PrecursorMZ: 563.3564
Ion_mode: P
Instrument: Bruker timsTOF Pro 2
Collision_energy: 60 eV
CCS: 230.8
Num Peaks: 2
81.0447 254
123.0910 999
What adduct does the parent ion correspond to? [2M+H]+
Write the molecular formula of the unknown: C14H23N3O3
Which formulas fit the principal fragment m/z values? 123.0910 C7H11N2+; 81.0447 C4H5N2+
2D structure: COCC1(C(=O)O)CCCN1Cc1cnn(C(C)C)c1
What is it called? 2-(methoxymethyl)-1-{[1-(propan-2-yl)-1H-pyrazol-4-yl]methyl}pyrrolidine-2-carboxylic acid
